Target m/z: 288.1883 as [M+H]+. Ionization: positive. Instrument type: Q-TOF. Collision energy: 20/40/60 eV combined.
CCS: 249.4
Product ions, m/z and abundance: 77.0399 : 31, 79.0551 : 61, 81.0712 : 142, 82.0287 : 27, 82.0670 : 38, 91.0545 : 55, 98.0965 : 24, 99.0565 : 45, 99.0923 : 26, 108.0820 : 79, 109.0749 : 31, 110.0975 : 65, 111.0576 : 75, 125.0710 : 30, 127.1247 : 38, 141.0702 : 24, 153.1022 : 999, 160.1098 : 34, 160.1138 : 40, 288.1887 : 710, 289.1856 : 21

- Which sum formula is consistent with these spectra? C14H23F2N3O
- Which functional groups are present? secondary amine, urea, pyrrolidine
- Report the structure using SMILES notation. O=C(NC1CCC(F)(F)CC1)N1C2CCNCC1CC2
- Which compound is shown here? N-(4,4-difluorocyclohexyl)-3,9-diazabicyclo[4.2.1]nonane-9-carboxamide
